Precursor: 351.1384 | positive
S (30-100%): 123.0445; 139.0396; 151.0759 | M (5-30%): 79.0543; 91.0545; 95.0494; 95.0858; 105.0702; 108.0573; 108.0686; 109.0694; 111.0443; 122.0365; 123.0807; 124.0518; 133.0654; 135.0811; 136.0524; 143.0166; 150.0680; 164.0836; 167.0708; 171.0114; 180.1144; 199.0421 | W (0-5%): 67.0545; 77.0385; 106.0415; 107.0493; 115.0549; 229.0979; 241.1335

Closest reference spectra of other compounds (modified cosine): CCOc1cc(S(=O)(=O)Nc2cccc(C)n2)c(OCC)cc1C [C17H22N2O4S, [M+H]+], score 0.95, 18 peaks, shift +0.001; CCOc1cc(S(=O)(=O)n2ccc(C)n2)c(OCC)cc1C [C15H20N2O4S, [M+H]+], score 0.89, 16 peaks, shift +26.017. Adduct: [M+H]+. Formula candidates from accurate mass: C17H22N2O4S (+3.1 ppm), C18H23FN2S2 (+7.0 ppm), C19H23ClO4 (+7.5 ppm), C16H21F3O5 (-8.5 ppm); 80 CHNOPSFCl formulas within 10 ppm. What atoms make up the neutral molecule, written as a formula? C17H22N2O4S. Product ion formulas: 180.1144 C11H16O2+; 151.0759 C9H11O2+; 133.0654 C9H9O+; 123.0807 C8H11O+; 105.0702 C8H9+. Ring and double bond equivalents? 8. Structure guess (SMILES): CCOc1cc(S(=O)(=O)Nc2ncccc2C)c(OCC)cc1C. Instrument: Bruker timsTOF Pro 2. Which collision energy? 40 eV. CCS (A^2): 183.0.
